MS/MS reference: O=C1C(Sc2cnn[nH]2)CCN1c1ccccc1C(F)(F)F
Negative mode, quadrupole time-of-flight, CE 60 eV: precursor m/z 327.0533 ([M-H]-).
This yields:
(70.984;38)
(71.992;3)
(86.991;11) "C3H3OS-"
(98.990;100) "C4H3OS-"
(99.997;21) "C2H2N3S-"
